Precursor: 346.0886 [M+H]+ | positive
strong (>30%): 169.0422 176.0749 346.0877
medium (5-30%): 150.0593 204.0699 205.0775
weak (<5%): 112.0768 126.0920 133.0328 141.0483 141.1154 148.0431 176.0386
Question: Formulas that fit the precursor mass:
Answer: C13H14ClF2N5O2 (+2.7 ppm), C15H20ClNO4S (+3.4 ppm), C14H20NO5PS (+3.9 ppm), C7H16ClF4N5O4 (-4.0 ppm), C10H18Cl2F5N3 (+4.4 ppm); 88 CHNOPSFCl formulas within 10 ppm
Question: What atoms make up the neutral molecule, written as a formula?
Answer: C15H20ClNO4S
Question: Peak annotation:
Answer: 204.0699 C8H14NO3S+; 176.0749 C7H14NO2S+; 169.0422 C9H10ClO+
Question: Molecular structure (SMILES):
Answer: Cc1cc(Cl)ccc1OC(C)C(=O)NC1CCS(=O)(=O)CC1
Question: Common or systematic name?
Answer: 2-(4-chloro-2-methylphenoxy)-N-(1,1-dioxo-1lambda6-thian-4-yl)propanamide
Question: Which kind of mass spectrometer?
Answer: Bruker timsTOF Pro 2
Question: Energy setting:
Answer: 20 eV
Question: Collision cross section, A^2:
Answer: 183.0
